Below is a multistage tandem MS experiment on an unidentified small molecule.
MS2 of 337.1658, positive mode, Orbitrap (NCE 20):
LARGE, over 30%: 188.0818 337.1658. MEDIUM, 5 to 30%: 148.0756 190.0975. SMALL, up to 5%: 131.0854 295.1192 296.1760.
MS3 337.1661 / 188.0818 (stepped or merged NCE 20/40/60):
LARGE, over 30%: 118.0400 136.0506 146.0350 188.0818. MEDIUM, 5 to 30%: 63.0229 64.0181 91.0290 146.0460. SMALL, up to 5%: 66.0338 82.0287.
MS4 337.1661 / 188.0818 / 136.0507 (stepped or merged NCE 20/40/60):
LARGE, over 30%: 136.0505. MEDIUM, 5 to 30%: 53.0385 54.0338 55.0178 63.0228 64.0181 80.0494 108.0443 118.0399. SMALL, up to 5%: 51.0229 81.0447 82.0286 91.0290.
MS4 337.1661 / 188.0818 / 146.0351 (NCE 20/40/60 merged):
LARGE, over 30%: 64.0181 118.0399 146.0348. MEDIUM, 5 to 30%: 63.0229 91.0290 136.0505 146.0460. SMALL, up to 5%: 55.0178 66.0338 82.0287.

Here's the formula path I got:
C19H21N4O2+, minus C9H11NO gives C10H10N3O+, minus C4H4 gives C6H6N3O+
C19H21N4O2+, minus C9H11NO gives C10H10N3O+, minus C3H6 gives C7H4N3O+
1. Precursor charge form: [M+H]+
2. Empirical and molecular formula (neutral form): C19H20N4O2
3. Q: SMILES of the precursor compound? CC(C)n1ncc2cc(C(=O)N3CCc4ccc(O)cc4C3)cnc21
